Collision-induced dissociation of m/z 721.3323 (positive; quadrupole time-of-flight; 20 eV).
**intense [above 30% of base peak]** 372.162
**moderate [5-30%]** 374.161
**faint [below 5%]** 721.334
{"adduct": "[2M+Na]+", "neutral_mass": "349.1712", "formula": "C19H27NO3S"}
